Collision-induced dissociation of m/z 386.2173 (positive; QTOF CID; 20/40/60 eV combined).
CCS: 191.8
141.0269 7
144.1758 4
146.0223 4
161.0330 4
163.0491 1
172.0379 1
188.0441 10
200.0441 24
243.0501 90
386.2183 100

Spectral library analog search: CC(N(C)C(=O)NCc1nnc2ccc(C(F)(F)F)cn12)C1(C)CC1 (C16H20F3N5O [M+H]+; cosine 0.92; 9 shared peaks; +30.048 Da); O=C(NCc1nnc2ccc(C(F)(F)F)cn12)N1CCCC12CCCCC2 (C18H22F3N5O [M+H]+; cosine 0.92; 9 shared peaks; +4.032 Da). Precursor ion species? [M+H]+. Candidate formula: C18H26F3N5O. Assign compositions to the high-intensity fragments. 243.0501 C9H6F3N4O+; 200.0441 C8H5F3N3+; 188.0441 C7H5F3N3+. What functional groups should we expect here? urea, pyridine, trifluoromethyl. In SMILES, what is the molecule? CC(C)CN(CC(C)(C)C)C(=O)NCc1nnc2ccc(C(F)(F)F)cn12.
